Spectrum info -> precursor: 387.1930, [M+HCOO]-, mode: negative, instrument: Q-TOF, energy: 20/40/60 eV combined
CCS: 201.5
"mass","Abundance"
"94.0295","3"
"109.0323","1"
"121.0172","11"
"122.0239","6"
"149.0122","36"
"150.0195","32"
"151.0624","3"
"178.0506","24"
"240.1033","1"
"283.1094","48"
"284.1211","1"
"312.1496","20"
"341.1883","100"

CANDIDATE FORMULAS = C12H28ClFN6O2 (+0.5 ppm), C20H26N2O3 (+1.3 ppm), C15H29F3N2OS (-1.4 ppm), C12H30N4O5S (+3.2 ppm), C12H27FN4O6 (+9.7 ppm); 39 CHNOPSFCl formulas within 10 ppm
FORMULA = C20H26N2O3
FRAGMENTS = 341.1883 C20H25N2O3-, 312.1496 C18H20N2O3-, 283.1094 C16H15N2O3-, 178.0506 C9H8NO3-
SMILES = CCOc1ccc(NC(=O)CNc2cc(C)ccc2C)cc1OCC
